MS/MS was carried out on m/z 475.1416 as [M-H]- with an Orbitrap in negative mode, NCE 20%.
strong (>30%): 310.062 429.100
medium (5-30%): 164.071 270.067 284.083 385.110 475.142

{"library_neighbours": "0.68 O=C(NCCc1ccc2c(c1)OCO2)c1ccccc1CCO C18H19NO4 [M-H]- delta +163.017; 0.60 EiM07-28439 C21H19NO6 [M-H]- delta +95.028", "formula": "C25H21FN4O5", "rdbe": "17", "smiles": "CCOC(=O)c1ccccc1NC(=O)Cn1c(=O)n(Cc2ccc(F)cc2)c(=O)c2ncccc21"}
